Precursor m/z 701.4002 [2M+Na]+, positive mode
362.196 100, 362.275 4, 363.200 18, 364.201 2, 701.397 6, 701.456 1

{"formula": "C19H25N5O", "fragments": "362.196 C19H25N5NaO+", "instrument": "Bruker timsTOF Pro 2", "collision_energy": "20 eV", "ccs": "263.2"}
